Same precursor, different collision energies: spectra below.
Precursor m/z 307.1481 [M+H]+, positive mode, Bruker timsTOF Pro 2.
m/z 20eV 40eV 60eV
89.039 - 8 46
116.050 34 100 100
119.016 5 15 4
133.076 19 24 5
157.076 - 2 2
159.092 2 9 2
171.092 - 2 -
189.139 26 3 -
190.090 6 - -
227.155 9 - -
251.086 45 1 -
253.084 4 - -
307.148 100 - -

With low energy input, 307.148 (C16H23N2O2S+) is the prominent product ion; with high energy input, 116.050 (C8H6N+) is.
Q: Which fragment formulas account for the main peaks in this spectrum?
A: 251.086 C12H15N2O2S+; 189.139 C12H17N2+; 133.076 C8H9N2+; 119.016 C4H7O2S+; 116.050 C8H6N+; 89.039 C7H5+
Q: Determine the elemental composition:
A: C16H22N2O2S
Q: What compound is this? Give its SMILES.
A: CC(C)CN(Cc1ccccc1C#N)C1CCS(=O)(=O)C1
